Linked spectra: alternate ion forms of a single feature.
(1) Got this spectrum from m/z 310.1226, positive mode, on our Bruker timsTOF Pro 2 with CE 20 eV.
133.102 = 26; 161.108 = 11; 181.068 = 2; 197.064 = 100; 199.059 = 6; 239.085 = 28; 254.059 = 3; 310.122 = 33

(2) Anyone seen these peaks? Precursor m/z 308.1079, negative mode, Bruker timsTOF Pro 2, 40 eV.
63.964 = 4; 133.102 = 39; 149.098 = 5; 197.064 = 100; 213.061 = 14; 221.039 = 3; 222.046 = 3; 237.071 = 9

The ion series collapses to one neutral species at 309.1153 from 310.1226 as [M+H]+; 309.1152 from 308.1079 as [M-H]-.
Molecular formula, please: C14H19N3O3S. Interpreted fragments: from the [M+H]+ precursor, 197.064 C10H13O2S+; 133.102 C10H13+. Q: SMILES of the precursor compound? CCc1nonc1NS(=O)(=O)c1ccc(C(C)(C)C)cc1.
